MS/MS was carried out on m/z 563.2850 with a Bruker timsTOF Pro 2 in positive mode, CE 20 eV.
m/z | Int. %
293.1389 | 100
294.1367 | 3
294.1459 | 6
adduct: [2M+Na]+
formula: C15H18N4O
